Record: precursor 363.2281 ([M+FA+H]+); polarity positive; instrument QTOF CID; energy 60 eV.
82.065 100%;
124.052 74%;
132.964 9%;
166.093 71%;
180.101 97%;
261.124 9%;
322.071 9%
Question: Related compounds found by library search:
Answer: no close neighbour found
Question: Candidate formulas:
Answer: C19H28N2O2 (+0.8 ppm), C17H27F3N2 (+8.6 ppm), C16H32N2O2S (-9.8 ppm); 12 CHNOPSFCl formulas within 10 ppm
Question: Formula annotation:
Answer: C19H28N2O2
Question: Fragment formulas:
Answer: 180.101 C10H14NO2+; 124.052 C7H8O2+; 82.065 C5H8N+
Question: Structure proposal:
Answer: Cc1ccc(C)c(C2CN(C(=O)C3CCNCC3)C(C)CO2)c1
